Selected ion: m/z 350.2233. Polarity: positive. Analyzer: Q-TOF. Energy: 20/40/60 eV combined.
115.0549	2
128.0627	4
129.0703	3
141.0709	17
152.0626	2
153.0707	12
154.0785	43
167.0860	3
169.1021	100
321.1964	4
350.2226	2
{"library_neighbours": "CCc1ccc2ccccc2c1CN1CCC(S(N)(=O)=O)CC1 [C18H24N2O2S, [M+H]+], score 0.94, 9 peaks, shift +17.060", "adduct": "[M+H]+", "formula": "C22H27N3O", "smiles": "CCc1ccc2ccccc2c1CNCC1CCOC1c1ccnn1C"}
